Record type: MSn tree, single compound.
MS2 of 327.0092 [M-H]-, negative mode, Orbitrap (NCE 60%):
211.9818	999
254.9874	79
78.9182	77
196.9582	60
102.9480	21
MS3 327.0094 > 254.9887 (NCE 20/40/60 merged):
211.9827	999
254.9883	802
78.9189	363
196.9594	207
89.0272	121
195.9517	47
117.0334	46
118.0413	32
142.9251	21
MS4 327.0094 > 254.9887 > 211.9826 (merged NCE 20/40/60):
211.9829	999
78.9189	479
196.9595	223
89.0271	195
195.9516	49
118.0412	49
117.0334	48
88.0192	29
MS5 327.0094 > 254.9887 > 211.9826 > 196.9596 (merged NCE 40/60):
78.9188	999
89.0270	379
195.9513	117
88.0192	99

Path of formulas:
C11H12BrN4O3- -(C3H4O2)-> C8H8BrN4O- -(CHNO)-> C7H7BrN3- -(CH3)-> C6H4BrN3-
Question: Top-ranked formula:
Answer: C11H13BrN4O3
Question: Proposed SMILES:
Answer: c12c(Br)c(C(C)C)nn1cnn(CCC(=O)O)c2=O
